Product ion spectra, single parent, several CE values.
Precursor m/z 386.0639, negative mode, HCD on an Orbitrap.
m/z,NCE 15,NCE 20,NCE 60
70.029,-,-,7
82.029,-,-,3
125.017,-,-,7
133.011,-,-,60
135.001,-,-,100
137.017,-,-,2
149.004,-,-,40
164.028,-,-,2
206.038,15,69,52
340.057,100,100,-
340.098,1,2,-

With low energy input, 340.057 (C17H14N3OS2-) is the prominent product ion; with high energy input, 135.001 (C6H3N2S-) is.
1. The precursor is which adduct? [M+HCOO]-
2. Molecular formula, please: C17H15N3OS2
3. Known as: 2-(1-benzothiophen-2-yl)-1-({[1,3]thiazolo[4,5-c]pyridin-2-yl}amino)propan-2-ol
4. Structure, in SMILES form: CC(O)(CNc1nc2cnccc2s1)c1cc2ccccc2s1
